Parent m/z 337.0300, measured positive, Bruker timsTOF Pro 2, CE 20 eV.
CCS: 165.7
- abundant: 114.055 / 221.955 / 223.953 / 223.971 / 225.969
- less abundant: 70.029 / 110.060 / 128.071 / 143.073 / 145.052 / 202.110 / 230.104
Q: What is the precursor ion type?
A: [M+H]+
Q: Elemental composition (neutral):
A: C13H13BrN4O2
Q: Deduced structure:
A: O=C(c1cn(-c2ccccc2Br)nn1)N1CCOCC1
